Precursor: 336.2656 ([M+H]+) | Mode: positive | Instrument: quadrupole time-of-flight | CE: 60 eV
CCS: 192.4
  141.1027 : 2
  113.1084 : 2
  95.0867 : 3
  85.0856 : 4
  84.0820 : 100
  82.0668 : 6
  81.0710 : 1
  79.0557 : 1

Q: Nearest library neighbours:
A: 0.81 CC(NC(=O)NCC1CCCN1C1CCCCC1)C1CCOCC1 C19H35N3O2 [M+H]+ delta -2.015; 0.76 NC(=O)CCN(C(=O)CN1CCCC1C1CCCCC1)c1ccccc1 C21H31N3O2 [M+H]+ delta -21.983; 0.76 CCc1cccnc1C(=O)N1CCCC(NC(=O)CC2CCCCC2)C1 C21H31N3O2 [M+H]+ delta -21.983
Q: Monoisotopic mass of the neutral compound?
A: 335.2573
Q: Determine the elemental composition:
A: C19H33N3O2
Q: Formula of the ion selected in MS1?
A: C19H34N3O2+
Q: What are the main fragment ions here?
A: 84.0820 C5H10N+, 82.0668 C5H8N+
Q: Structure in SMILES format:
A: O=C(CN1CCCC1CC1CCCCC1)NC1CCCCNC1=O
